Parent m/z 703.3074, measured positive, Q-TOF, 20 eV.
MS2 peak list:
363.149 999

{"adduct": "[2M+Na]+", "formula": "C20H21FN2O2", "rdbe": "11"}
